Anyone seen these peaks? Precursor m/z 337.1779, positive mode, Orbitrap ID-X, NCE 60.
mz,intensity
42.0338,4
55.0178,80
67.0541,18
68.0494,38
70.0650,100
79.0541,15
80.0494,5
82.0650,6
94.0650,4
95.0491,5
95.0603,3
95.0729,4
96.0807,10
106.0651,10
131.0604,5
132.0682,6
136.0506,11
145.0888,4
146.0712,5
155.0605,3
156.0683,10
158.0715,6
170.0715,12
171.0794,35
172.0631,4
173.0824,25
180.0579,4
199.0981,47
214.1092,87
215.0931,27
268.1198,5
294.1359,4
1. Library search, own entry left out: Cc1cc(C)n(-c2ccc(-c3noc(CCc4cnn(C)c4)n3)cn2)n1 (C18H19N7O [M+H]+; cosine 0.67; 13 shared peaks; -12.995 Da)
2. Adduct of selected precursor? [M+H]+
3. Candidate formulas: C20H23F3O (+1.6 ppm), C18H20N6O (+2.3 ppm), C14H25FN2O6 (+2.9 ppm), C18H28N2S2 (+3.7 ppm); 21 CHNOPSFCl formulas within 5 ppm
4. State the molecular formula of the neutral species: C18H20N6O
5. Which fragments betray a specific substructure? 70.0650 = pyrrolinium (proline/pyrrolidine immonium)
6. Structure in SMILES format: Cc1cc(C)n(-c2ccc(-c3noc(C4CC45CCNC5)n3)cn2)n1
